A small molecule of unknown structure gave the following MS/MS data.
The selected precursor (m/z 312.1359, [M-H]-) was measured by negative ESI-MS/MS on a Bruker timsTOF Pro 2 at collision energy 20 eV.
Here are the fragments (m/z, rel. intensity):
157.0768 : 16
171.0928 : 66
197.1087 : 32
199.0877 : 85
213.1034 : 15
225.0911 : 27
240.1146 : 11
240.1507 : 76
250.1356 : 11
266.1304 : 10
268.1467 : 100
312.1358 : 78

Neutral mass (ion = [M-H]-): 312.1359 + 1.0073 = 313.1432 Da.
There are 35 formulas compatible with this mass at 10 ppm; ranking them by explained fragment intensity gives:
C17H19N3O3 +1.7 ppm, 100%
C8H21FN7O3P +1.4 ppm, 94%
C9H23N5O5S +3.8 ppm, 78%
Formula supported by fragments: C17H19N3O3, +1.7 ppm, RDBE 10.
How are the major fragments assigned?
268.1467 C16H18N3O-, loss of carbon dioxide (CO2)
240.1507 C15H18N3-, loss of C2O3
240.1146 C14H14N3O-, loss of C3H4O2
213.1034 C13H13N2O-, loss of C4H5NO2
157.0768 C10H9N2-, loss of C7H9NO3
Fragment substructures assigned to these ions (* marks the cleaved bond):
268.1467 *C(C)N(C(=O)c1ccc2nc(C)c(C)nc2c1)C1CC1
240.1146 *N(C(=O)c1ccc2nc(C)c(C)nc2c1)C1CC1
157.0768 *c1ccc2nc(C)c(C)nc2c1
The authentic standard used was 2-[N-cyclopropyl-1-(2,3-dimethylquinoxalin-6-yl)formamido]propanoic acid, C17H19N3O3, SMILES Cc1nc2ccc(C(=O)N(C3CC3)C(C)C(=O)O)cc2nc1C.
